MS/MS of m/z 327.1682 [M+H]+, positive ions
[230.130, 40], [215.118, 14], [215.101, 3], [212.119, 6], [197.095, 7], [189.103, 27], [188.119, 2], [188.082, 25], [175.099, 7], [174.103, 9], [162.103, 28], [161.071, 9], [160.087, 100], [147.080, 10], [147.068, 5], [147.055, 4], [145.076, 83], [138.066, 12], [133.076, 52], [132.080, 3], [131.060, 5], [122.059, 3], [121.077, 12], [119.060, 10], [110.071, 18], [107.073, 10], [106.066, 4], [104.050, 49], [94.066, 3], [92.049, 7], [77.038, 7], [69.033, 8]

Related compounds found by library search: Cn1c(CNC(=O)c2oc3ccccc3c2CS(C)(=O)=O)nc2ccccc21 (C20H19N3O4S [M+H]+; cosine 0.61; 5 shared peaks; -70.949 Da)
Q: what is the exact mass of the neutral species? 326.1604
Neutral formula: C15H18N8O
State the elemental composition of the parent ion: C15H19N8O+
Which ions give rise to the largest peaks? 175.099 C9H11N4+, 147.080 C10H11O+, 138.066 C6H8N3O+, 110.071 C5H8N3+, 107.073 C7H9N+, 104.050 C7H6N+, 77.038 C6H5+, 69.033 C4H5O+
Can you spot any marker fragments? 77.038 = phenyl
Structure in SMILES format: Cc1ccc(NC(=O)CCCn2cncn2)cc1-n1nnnc1C
MS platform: Bruker timsTOF Pro 2
Which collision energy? 40 eV
CCS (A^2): 171.3
